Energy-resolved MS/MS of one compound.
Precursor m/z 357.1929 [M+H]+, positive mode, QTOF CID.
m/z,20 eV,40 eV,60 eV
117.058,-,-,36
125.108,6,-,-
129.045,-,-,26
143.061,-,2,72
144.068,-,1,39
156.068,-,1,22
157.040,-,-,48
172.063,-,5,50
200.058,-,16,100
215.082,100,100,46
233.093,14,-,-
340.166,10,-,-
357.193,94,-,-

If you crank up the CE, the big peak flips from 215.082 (C12H11N2O2+) to 200.058 (C11H8N2O2+).
Which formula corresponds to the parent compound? C19H24N4O3. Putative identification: 1-[1-(2-methoxy-5-methylphenyl)-1H-pyrazole-3-carbonyl]-6-methylpiperidine-3-carboxamide. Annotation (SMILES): COc1ccc(C)cc1-n1ccc(C(=O)N2CC(C(N)=O)CCC2C)n1.
